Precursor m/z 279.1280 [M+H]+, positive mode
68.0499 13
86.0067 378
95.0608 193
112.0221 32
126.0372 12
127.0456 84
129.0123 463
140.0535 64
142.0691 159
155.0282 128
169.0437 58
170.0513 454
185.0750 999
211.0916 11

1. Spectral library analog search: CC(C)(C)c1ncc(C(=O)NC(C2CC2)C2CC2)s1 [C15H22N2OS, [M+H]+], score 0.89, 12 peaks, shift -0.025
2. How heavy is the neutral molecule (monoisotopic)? 278.1201
3. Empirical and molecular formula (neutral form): C13H18N4OS
4. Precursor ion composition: C13H19N4OS+
5. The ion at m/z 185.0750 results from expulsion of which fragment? C5H6N2
6. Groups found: amide; pyrazole; thiazole
7. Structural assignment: CC(NC(=O)c1cnc(C(C)(C)C)s1)c1cn[nH]c1
8. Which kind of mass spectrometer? Bruker timsTOF Pro 2
9. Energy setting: 40 eV
10. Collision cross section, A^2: 173.8
